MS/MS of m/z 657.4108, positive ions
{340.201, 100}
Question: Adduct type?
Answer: [2M+Na]+
Question: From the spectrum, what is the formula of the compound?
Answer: C18H27N3O2
Question: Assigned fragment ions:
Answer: 340.201 C18H27N3NaO2+
Question: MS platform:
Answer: Bruker timsTOF Pro 2
Question: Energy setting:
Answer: 60 eV
Question: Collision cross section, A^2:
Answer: 260.8
